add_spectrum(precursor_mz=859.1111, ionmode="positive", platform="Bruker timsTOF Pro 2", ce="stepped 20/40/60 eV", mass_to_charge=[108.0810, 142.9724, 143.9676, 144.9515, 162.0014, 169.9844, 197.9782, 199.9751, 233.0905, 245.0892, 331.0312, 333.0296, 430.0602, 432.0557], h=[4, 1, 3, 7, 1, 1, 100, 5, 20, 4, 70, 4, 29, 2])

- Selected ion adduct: [2M+H]+
- Candidate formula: C18H15ClF3N3O2S
- Label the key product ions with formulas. 108.0810 C7H10N+
- Which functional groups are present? amide; aniline nitrogen; benzene ring; thiophene; trifluoromethyl; aryl chloride
- Please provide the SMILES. Cc1ccc(C(=O)NCC(F)(F)F)cc1NCc1cnoc1-c1ccc(Cl)s1
